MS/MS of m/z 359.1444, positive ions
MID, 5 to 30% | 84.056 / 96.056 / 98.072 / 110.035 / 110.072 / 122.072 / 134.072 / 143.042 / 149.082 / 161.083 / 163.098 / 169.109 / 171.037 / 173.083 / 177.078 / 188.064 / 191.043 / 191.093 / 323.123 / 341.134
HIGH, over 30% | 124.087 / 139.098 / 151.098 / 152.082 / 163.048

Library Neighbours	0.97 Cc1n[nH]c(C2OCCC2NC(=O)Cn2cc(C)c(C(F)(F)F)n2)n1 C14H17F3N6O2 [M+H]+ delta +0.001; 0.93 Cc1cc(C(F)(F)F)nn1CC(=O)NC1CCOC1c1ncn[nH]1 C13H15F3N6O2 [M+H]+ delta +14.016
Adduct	[M+H]+
Formula	C14H17F3N6O2
Fragments	191.043 C7H6F3N2O+; 163.048 C6H6F3N2+; 161.083 C8H9N4+; 152.082 C7H10N3O+; 151.098 C7H11N4+; 143.042 C6H5F2N2+; 139.098 C6H11N4+; 124.087 C6H10N3+
Smiles	Cc1n[nH]c(C2OCCC2NC(=O)Cn2nc(C(F)(F)F)cc2C)n1
Instrument	Bruker timsTOF Pro 2
Collision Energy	40 eV
Ccs	170.8
